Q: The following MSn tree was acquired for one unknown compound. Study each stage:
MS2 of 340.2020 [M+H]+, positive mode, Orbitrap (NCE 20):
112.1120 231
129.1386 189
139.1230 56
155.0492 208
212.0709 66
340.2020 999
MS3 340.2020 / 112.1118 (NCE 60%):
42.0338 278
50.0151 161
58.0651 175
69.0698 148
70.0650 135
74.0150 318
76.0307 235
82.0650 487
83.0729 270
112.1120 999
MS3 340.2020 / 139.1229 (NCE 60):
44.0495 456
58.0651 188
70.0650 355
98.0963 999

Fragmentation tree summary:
C20H26N3O2+, minus C13H12N2O2 gives C7H14N+
C20H26N3O2+, minus C12H11NO2 gives C8H15N2+
Provide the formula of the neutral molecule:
C20H25N3O2
Structure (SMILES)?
CN1CCC(CNC(=O)CNC(=O)c2ccc3ccccc3c2)CC1
